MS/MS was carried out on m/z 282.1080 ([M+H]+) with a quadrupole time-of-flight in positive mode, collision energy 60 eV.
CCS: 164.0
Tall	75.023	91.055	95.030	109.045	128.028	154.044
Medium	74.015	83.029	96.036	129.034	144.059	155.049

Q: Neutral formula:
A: C13H16FN3OS
Q: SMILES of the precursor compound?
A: S(CCOc1ccc(F)cc1)c1nnc(C(C)C)[nH]1
